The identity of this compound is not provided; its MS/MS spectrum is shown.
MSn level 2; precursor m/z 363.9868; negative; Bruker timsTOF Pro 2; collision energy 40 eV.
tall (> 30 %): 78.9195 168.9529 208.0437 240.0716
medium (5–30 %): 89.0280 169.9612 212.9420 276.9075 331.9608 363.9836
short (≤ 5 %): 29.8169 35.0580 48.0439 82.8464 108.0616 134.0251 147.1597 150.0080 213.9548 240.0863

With [M-H]- as the ion type, we get M = 363.9868 + 1.0073 = 364.9941.
Allowing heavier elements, C12H16BrNO5S fits at +2.2 ppm (RDBE 5).
Main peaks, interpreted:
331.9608 C11H11BrNO4S-, loss of methanol (CH4O)
276.9075 C7H4BrNO4S-, loss of C5H11O
240.0716 C11H14NO3S-, loss of CHBrO2
208.0437 C10H10NO2S-, loss of C2H5BrO3
169.9612 C6H5BrN-, loss of C6H10O5S
89.0280 C6H3N-, loss of C6H12BrO5S
78.9195 Br-, loss of C12H15NO5S; bromide
Each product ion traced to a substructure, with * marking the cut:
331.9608 *C(CC)CS(=O)(=O)Nc1cc(Br)cc(C(=O)O)c1
276.9075 *S(=O)(=O)Nc1cc(Br)cc(C(=O)O)c1
240.0716 *c1cc(*)cc(NS(=O)(=O)CC(CC)OC)c1
169.9612 *Nc1cc(*)cc(Br)c1
Verdict: 3-bromo-5-(2-methoxybutanesulfonamido)benzoic acid, formula C12H16BrNO5S, SMILES CCC(CS(=O)(=O)Nc1cc(Br)cc(C(=O)O)c1)OC.
